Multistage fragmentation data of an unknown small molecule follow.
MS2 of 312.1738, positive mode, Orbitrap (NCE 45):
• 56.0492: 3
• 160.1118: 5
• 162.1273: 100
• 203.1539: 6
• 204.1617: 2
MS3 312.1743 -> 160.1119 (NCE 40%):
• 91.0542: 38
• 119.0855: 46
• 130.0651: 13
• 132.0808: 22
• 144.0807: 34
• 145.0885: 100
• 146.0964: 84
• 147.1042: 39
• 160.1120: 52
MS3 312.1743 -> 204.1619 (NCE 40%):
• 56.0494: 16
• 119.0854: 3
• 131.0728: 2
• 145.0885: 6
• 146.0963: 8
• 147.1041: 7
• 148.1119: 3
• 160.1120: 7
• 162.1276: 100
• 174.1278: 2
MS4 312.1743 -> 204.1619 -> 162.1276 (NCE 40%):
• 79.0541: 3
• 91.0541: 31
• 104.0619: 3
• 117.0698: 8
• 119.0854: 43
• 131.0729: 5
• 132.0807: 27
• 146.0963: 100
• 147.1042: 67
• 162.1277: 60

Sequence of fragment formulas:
C15H26N3O2S+ -(C4H12N2O2S)-> C11H14N+
C15H26N3O2S+ -(C2H6NO2S)-> C13H20N2+ -(C2H4N)-> C11H16N+
- What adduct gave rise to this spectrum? [M+H]+
- Candidate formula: C15H25N3O2S
- Structure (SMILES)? Cc1cc(C)c(N2CCN(S(=O)(=O)N(C)C)CC2)c(C)c1
